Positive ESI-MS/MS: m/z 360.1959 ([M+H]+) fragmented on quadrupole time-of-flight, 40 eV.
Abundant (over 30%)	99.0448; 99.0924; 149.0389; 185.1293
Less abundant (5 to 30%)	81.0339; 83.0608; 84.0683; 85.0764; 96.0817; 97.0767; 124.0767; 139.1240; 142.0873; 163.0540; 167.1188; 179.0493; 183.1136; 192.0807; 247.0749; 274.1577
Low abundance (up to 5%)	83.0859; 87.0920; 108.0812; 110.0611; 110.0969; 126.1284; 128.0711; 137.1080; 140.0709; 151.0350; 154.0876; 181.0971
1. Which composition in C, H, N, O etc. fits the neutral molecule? C16H29N3O4S
2. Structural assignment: CN(C1CCCCC1)S(=O)(=O)N1CCN(CC2(C(=O)O)CC2)CC1
